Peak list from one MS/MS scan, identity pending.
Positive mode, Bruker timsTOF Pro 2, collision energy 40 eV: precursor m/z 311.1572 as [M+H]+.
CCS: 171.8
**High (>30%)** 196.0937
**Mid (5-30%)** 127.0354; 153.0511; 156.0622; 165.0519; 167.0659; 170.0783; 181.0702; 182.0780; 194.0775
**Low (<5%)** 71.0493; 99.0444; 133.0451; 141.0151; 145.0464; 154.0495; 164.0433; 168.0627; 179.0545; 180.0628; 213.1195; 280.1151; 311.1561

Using [M+H]+, the arithmetic 311.1572 - 1.0073 gives 310.1499 Da for M.
Within 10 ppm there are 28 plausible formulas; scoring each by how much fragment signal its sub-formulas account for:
C11H26N4O2S2 +0.7 ppm, 92%
C11H18N8O3 -0.8 ppm, 91%
C16H20F2N2O2 +2.1 ppm, 98%
C10H22N4O7 +3.5 ppm, 95%
Since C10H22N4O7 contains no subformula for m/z 133.0451, and C16H20F2N2O2 yields C9H6F+, the latter is preferred.
Since C16H20F2N2O2 explains more fragment intensity than any rival, it was chosen (+2.1 ppm, RDBE 7).
Fragment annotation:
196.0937 C11H12F2N+, loss of C5H9NO2
194.0775 C11H10F2N+, loss of C5H11NO2
182.0780 C10H10F2N+, loss of C6H11NO2
170.0783 C9H10F2N+, loss of C7H11NO2
165.0519 C10H7F2+, loss of C6H14N2O2
153.0511 C9H7F2+, loss of C7H14N2O2
127.0354 C7H5F2+, loss of C9H16N2O2
Which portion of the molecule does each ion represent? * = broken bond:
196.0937 *C1CCN(C)C1c1ccc(F)c(F)c1
194.0775 *C1CCN(C)C1c1ccc(F)c(F)c1
170.0783 *CN(C)C(*)c1ccc(F)c(F)c1
127.0354 *C(*)c1ccc(F)c(F)c1
Verdict: C(=O)(NC1CCN(C)C1c1ccc(F)c(F)c1)C1CCOC1 (formula C16H20F2N2O2).
